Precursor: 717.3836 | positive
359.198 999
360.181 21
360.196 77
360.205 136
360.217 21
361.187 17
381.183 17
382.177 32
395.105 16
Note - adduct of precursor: [2M+H]+
Mass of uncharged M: 358.1893
Identify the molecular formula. C20H26N2O4
Which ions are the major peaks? 359.198 C20H27N2O4+
Compute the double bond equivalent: 9
MS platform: Bruker timsTOF Pro 2
CE: 20 eV
